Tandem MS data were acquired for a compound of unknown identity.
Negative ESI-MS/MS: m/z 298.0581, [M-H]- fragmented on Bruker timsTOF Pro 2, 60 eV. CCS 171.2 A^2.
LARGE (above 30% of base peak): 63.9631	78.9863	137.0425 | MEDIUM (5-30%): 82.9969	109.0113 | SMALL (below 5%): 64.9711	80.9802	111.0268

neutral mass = 299.0650
formula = C13H17NO3S2
groups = amide; sulfone; thiophene
smiles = C1CS(=O)(=O)CC1NC(=O)c1csc2c1CCCC2
